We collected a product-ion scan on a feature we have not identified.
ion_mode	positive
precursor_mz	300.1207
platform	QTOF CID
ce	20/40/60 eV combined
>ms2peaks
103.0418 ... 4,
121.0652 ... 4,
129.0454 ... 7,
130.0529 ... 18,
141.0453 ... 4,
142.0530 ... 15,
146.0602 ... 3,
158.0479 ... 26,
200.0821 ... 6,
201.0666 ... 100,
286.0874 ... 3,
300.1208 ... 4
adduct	[M+H]+
formula	C13H13N7O2
smiles	COc1ccc(-n2ccc(C(=O)NCc3nnn[nH]3)n2)cc1
name	1-(4-methoxyphenyl)-N-[(1H-1,2,3,4-tetrazol-5-yl)methyl]-1H-pyrazole-3-carboxamide
